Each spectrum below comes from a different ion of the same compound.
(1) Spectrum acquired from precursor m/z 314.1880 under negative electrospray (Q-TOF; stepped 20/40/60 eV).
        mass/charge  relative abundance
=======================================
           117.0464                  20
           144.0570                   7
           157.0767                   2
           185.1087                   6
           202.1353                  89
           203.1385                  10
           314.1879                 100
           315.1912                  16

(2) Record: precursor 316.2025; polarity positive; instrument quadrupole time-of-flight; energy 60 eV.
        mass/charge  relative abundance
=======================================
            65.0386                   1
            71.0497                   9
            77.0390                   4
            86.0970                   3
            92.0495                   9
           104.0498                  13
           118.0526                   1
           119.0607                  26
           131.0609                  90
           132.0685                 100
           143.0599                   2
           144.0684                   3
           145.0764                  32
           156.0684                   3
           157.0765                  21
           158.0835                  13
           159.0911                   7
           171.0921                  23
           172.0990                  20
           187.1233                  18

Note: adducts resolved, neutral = 315.1953 from 314.1880 as [M-H]-; 315.1952 from 316.2025 as [M+H]+.
{"formula": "C18H25N3O2", "fragments": "from the [M+H]+ precursor, 171.0921 C11H11N2+, 157.0765 C10H9N2+, 132.0685 C8H8N2+, 131.0609 C8H7N2+, 119.0607 C7H7N2+", "smiles": "C1CCOC1CC(=O)NC(c1nc2ccccc2[nH]1)C(C)CC"}
